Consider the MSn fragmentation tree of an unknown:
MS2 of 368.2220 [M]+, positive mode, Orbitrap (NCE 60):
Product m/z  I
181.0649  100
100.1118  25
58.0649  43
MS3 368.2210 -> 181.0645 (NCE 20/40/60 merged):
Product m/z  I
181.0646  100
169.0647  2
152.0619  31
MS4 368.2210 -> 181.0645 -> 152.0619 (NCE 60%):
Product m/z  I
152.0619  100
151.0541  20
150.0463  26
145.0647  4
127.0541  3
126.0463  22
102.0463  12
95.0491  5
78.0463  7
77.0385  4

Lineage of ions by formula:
C23H30NO3+ -(C10H21NO2)-> C13H9O+ -(CHO)-> C12H8+
1. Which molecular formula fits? C23H30NO3+
2. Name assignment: propantheline
3. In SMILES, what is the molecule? [N+](C)(CCOC(=O)C1c2ccccc2Oc2ccccc21)(C(C)C)C(C)C
